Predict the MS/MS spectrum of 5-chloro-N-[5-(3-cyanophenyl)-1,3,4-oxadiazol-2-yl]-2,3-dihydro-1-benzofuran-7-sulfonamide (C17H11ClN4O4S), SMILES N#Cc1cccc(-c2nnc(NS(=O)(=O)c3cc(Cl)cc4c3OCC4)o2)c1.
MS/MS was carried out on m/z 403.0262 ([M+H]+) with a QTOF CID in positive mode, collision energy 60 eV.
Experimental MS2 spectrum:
[77.0394, 3] = C6H5+
[89.0391, 31] = C7H5+
[99.0003, 16] = C5H4Cl+
[113.0157, 6] = C6H6Cl+
[118.0417, 17]
[125.0157, 100] = C7H6Cl+
[141.0107, 8] = C7H6ClO+
[153.0107, 15] = C8H6ClO+
[169.0054, 3]
Ion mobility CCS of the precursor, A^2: 196.2
